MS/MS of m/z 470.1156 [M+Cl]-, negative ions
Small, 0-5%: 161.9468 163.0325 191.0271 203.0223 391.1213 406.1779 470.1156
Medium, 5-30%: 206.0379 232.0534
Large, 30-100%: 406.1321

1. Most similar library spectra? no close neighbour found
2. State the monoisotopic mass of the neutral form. 435.1477
3. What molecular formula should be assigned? C21H21N7O2S
4. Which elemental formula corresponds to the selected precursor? C21H21ClN7O2S-
5. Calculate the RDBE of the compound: 15
6. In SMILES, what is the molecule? Cn1c(C(=O)NCCNC(=O)c2c(-n3cnnn3)sc3c2CCC3)cc2ccccc21
7. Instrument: Orbitrap ID-X
8. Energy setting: NCE 15%
